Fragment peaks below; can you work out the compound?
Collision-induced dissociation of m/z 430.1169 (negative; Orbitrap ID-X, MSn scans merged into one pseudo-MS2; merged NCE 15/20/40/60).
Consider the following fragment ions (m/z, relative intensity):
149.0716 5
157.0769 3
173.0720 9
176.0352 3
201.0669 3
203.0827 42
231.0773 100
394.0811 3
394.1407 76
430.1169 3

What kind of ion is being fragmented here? [M+Cl]-. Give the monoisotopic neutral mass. 395.1481. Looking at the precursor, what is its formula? C21H21ClN3O5-. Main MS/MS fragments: 394.1407 C21H20N3O5-, 231.0773 C12H11N2O3-, 203.0827 C11H11N2O2-. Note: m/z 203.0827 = C11H11N2O2-. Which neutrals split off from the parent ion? ClH (hydrogen chloride) to 394.1407. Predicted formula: C21H21N3O5. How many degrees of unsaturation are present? 13. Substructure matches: amide, lactam, benzene ring, pyridine. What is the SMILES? O=C(Nc1cnc2c(c1)COCC2)C1CC(=O)N(c2ccc3c(c2)OCCO3)C1.
